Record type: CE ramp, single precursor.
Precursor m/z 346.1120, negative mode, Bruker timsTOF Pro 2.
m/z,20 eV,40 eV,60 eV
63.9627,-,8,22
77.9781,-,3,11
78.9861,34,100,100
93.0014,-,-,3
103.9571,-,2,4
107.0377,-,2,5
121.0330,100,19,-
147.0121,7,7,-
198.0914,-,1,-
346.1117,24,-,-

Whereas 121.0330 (C4H9O2S-) is the most intense fragment under gentle conditions, 78.9861 (CH3O2S-) prevails under harsh ones.
{"adduct": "[M-H]-", "fragments": "121.0330 C4H9O2S-, 78.9861 CH3O2S-, 77.9781 CH2O2S-, 63.9627 O2S-", "formula": "C18H21NO4S", "smiles": "c1(NC(=O)CS(=O)(=O)CCC)ccc(Oc2cccc(C)c2)cc1"}
